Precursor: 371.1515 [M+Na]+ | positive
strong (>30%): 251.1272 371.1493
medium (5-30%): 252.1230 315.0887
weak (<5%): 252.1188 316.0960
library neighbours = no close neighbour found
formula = C17H24N4O2S
precursor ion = C17H24N4NaO2S+
fragments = 315.0887 C13H16N4NaO2S+, 251.1272 C13H16N4Na+
neutral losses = C4H8 (butene) to 315.0887
name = 2-(2-methylpropane-2-sulfonyl)-5-[4-(1H-pyrazol-1-yl)piperidin-1-yl]pyridine
smiles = CC(C)(C)S(=O)(=O)c1ccc(N2CCC(n3cccn3)CC2)cn1
instrument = Bruker timsTOF Pro 2
collision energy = 20 eV
ccs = 192.8
